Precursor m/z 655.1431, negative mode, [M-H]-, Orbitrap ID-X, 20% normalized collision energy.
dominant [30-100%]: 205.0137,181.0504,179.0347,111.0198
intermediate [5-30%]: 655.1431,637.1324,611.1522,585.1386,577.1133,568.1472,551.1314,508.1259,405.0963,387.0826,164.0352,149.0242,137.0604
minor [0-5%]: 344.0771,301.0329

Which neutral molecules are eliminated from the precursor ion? H2O (water) to 637.1324, CO2 (carbon dioxide) to 611.1522
Best-fit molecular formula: C30H28N2O15
Putative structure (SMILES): O(C(C)=O)C1C(OC(=O)c2c(C)cc(O)cc2OC)C(COC(=O)c2ccc(O)c(OC(=C)C(=O)O)c2)OC1n1ccc(=O)[nH]c1=O
